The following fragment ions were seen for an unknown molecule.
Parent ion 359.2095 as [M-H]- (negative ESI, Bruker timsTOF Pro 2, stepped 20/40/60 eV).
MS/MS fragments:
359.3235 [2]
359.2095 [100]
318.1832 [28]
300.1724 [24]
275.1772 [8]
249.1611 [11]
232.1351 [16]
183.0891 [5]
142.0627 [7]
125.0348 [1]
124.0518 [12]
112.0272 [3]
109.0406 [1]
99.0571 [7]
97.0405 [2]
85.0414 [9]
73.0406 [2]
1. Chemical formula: C19H28N4O3
2. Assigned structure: Cc1noc(C(C)NC(=O)CNC(=O)CC23CC4CC(CC(C4)C2)C3)n1
